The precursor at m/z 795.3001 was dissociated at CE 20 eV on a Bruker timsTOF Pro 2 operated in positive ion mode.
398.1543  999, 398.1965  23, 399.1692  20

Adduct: [2M+H]+
Formula: C21H23N3O3S
Rdbe: 12
